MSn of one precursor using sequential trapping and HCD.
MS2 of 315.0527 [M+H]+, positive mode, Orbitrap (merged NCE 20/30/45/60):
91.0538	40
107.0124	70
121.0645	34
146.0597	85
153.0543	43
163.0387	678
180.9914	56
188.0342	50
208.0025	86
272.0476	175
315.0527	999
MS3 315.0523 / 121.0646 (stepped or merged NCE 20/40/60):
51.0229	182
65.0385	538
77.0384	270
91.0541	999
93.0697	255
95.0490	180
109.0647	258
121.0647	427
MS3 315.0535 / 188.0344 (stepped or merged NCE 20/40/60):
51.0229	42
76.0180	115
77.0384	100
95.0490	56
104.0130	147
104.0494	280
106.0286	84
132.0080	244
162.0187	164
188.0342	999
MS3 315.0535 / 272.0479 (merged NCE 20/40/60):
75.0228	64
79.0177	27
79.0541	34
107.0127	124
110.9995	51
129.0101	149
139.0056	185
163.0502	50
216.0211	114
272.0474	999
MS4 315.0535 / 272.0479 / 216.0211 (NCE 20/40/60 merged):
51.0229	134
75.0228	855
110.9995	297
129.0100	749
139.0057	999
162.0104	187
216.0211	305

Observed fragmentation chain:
C16H12ClN2O3+, minus C8H3ClN2O2 gives C8H9O+
C16H12ClN2O3+, minus C6H6ClN gives C10H6NO3+
C16H12ClN2O3+, minus CHNO gives C15H11ClNO2+
Question: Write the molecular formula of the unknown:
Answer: C16H11ClN2O3
Question: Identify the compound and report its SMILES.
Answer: Clc1cccc(-c2nnc(-c3ccc4c(c3)OCCO4)o2)c1
